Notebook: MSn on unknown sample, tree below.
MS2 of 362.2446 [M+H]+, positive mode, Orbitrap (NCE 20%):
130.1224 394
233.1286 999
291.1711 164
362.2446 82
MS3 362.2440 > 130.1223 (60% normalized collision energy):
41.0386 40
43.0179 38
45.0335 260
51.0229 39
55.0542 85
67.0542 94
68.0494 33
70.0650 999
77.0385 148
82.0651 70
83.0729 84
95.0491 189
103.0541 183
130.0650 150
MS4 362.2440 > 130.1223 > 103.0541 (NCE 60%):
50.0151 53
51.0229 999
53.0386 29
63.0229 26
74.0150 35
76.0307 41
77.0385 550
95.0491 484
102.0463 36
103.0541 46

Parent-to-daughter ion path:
C20H32N3O3+ -(C13H16N2O2)-> C7H16NO+
1. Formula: C20H31N3O3
2. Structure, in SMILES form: COc1ccccc1N1CCC(NC(=O)N2CCCC2CC(C)O)CC1
